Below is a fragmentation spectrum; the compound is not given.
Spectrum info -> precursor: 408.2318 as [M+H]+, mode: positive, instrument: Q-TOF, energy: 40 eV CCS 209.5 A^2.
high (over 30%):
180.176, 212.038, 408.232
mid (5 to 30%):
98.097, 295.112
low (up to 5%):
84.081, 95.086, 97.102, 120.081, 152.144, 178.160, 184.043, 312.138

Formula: C21H33N3O3S
Smiles: Cc1cc(S(N)(=O)=O)cc(C(=O)NC2CCN(CC3CCCCC3)CC2)c1C
